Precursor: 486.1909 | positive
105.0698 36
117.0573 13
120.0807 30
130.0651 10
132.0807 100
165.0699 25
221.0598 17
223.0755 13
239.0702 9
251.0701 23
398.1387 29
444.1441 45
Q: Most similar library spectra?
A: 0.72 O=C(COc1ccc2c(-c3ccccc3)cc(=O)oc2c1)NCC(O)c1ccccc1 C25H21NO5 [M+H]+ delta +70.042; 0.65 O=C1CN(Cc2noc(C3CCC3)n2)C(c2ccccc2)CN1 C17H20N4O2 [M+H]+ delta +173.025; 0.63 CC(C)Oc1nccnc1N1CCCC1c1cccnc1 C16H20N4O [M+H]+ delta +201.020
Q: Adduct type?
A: [M+H]+
Q: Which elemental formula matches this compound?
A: C29H27NO6
Q: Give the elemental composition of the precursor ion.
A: C29H28NO6+
Q: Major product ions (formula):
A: 444.1441 C26H22NO6+, 398.1387 C25H20NO4+, 251.0701 C16H11O3+, 223.0755 C15H11O2+, 221.0598 C15H9O2+, 132.0807 C9H10N+, 120.0807 C8H10N+, 105.0698 C8H9+
Q: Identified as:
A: EiM07-30168
Q: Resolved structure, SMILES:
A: CC(C)OC(=O)C(Cc1ccccc1)NC(=O)COc1ccc2c(-c3ccccc3)cc(=O)oc2c1
Q: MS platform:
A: Orbitrap ID-X, MSn scans merged into one pseudo-MS2
Q: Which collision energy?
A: NCE 15/20/40/60 merged
